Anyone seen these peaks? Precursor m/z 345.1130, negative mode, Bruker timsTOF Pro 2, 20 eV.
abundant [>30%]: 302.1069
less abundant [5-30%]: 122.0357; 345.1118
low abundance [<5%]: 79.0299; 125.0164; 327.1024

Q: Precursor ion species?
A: [M-H]-
Q: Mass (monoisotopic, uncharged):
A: 346.1197
Q: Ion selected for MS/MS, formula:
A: C17H18ClN4O2-
Q: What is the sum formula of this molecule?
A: C17H19ClN4O2
Q: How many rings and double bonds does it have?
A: 10
Q: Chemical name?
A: N2-[3-(3-chlorophenyl)-2,2-dimethylpropyl]pyrazine-2,3-dicarboxamide
Q: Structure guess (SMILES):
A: CC(C)(CNC(=O)c1nccnc1C(N)=O)Cc1cccc(Cl)c1
